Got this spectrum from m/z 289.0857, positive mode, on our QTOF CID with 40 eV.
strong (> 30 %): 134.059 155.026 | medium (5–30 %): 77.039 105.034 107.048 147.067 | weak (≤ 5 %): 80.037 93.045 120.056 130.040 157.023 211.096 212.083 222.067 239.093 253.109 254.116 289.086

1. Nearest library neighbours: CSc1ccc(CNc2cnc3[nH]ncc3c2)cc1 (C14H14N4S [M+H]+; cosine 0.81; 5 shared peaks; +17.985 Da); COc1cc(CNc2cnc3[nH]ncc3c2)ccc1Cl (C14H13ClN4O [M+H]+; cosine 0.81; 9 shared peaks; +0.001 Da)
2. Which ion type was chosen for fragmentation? [M+H]+
3. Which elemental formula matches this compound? C14H13ClN4O
4. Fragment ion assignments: 155.026 C8H8ClO+; 134.059 C8H8NO+; 107.048 C7H7O+
5. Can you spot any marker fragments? 107.048 = hydroxybenzyl; 77.039 = phenyl
6. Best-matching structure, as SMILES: COc1ccc(CNc2cnc3[nH]ncc3c2)cc1Cl
7. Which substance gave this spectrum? N-[(3-chloro-4-methoxyphenyl)methyl]-1H-pyrazolo[3,4-b]pyridin-5-amine
